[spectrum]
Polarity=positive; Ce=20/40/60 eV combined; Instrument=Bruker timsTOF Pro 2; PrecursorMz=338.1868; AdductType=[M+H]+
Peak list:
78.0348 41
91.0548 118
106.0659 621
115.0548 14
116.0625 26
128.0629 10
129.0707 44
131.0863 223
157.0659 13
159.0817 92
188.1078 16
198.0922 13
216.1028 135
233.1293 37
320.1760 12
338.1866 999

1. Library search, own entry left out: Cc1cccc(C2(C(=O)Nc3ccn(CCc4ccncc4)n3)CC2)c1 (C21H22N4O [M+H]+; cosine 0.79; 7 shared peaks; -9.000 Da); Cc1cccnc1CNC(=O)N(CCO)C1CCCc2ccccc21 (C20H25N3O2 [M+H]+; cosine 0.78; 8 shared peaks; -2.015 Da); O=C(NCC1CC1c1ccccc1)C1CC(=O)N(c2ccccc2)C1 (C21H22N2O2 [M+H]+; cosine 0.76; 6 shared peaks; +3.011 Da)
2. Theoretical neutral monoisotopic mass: 337.1790
3. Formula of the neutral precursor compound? C20H23N3O2
4. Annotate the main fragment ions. 216.1028 C13H14NO2+; 131.0863 C10H11+; 106.0659 C7H8N+
5. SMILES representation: C1CC(Cc2ccccc2)(C(=O)NCCc2ccccn2)C(=O)N1C
